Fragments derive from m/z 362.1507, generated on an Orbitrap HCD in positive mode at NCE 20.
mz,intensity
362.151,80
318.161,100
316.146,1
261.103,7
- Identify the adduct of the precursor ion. [M+H]+
- Candidate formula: C18H20FN3O4
- Annotated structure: CC1COc2c(N3CCN(C)CC3)c(F)cc3c(=O)c(C(=O)O)cn1c23
- What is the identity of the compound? Levofloxacin
